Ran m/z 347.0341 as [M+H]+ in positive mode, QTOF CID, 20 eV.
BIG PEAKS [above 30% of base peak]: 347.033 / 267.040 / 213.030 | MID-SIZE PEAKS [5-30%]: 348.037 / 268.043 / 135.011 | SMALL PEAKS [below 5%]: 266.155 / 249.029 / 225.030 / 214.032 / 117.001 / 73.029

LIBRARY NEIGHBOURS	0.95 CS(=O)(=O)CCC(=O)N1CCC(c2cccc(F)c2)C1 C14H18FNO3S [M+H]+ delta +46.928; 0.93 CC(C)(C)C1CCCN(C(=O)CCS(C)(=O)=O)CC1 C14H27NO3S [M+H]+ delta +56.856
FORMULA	C13H12F2N2O3S2
PRECURSOR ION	C13H13F2N2O3S2+
FRAGMENTS	267.040 C12H9F2N2OS+; 135.011 C4H7O3S+
GROUPS	amide; sulfone; benzene ring; thiazole; aryl fluoride
SMILES	CS(=O)(=O)CCC(=O)Nc1nc(-c2ccc(F)c(F)c2)cs1
